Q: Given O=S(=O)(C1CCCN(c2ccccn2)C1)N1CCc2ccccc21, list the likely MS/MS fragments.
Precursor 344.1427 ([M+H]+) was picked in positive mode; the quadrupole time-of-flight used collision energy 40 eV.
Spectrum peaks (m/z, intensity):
intense [over 30%]: 133.0765	161.1080
moderate [5 to 30%]: 93.0577	107.0608	119.0609	119.0734	147.0921
faint [up to 5%]: 78.0337	118.0656	120.0680
